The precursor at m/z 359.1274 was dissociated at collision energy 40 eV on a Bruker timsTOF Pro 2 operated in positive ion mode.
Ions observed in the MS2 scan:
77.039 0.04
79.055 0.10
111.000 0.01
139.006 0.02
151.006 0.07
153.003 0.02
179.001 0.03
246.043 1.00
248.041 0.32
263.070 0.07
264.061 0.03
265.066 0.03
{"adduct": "[M+H]+", "formula": "C18H19ClN4O2", "smiles": "O=C(NC1C=CC(CO)C1)c1nc(C2CC2)n(-c2ccccc2Cl)n1"}
